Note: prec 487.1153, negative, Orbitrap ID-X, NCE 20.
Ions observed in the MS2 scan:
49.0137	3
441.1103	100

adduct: [M+HCOO]-
formula: C19H24Cl2N4O4
smiles: C1CN(CC(=O)Nc2ccc(Cl)c(Cl)c2)CCC1N1CC(=O)N(CCOC)C1=O
